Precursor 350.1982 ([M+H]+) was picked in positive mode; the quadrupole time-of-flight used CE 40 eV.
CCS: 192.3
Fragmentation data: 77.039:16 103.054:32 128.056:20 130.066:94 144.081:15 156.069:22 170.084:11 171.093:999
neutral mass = 349.1903
precursor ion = C20H24N5O+
fragments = 171.093 C11H11N2+; 130.066 C9H8N+
formula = C20H23N5O
rdbe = 12
groups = benzene ring; pyridine; morpholine; pyrazole
smiles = Cc1nn(-c2ccccc2)cc1CNc1cccnc1N1CCOCC1
